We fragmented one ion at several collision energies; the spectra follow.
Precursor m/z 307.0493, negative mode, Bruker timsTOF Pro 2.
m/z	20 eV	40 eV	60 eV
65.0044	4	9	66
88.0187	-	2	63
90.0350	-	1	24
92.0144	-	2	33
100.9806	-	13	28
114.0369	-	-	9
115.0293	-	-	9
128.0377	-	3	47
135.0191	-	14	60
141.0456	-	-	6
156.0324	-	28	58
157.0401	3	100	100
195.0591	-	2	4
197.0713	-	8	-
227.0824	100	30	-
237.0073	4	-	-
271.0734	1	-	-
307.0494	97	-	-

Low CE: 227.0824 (C13H11N2O2-) most intense. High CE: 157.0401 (C9H5N2O-) most intense.
Which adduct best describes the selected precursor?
[M-H]-
Q: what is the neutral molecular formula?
C14H13ClN2O4
Enter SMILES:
O=C(Nc1ccnc(OC2CCOC2)c1)c1ccoc1Cl
